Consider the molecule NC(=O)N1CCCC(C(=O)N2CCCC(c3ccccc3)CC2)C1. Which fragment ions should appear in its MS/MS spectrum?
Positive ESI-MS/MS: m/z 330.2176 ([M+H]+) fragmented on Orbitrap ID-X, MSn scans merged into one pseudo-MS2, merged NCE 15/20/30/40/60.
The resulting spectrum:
#mz,Rel. Int. %
58.065,7
84.081,7
91.054,76
105.070,20
117.070,27
129.070,8
131.085,16
157.101,13
188.143,10
202.123,83
313.191,100
330.218,46
